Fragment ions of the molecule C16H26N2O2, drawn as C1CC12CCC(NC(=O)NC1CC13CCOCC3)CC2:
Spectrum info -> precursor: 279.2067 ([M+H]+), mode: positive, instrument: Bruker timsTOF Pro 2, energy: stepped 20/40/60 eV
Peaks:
big peaks (>30%): [128.108 111.081]
mid-size peaks (5-30%): [279.207 81.070 110.098 93.071 109.102 77.039 82.066 67.055 91.055 79.055]
small peaks (<5%): [181.135 98.097 95.073 94.066 83.050 126.129]
